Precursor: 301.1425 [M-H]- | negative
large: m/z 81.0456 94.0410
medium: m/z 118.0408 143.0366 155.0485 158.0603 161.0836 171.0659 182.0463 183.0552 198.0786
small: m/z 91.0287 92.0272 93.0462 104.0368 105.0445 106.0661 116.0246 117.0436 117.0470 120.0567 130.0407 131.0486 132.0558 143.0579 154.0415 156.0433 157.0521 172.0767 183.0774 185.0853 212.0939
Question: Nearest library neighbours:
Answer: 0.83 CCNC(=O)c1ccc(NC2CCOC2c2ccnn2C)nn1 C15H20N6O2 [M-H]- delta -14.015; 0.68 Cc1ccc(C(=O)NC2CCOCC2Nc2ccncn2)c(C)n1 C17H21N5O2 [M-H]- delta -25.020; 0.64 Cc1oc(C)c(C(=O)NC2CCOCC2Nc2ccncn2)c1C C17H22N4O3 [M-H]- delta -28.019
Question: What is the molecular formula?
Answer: C14H18N6O2
Question: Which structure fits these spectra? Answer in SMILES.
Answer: CNC(=O)c1ccc(NC2CCOC2c2ccnn2C)nn1
Question: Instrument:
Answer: Bruker timsTOF Pro 2
Question: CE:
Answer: 60 eV
Question: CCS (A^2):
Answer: 173.8
